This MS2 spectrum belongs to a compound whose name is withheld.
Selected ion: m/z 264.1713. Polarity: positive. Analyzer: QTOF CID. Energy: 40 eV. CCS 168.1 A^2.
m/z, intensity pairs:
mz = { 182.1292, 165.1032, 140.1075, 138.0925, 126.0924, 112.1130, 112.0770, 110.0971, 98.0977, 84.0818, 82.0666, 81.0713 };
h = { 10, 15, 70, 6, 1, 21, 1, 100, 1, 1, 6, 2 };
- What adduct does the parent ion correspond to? [M+H]+
- What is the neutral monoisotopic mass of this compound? 263.1634
- Any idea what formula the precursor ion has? C14H22N3O2+
- Main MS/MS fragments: 182.1292 C9H16N3O+, 165.1032 C9H13N2O+, 140.1075 C8H14NO+, 112.1130 C7H14N+, 110.0971 C7H12N+
- Calculated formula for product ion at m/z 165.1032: C9H13N2O+
- MolecularFormula: C14H21N3O2
- DBE: 6
- Anyone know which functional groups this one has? tertiary amine; piperidine; morpholine
- Proposed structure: C1CC(c2nc(C3CN4CCCCC4CO3)no2)C1
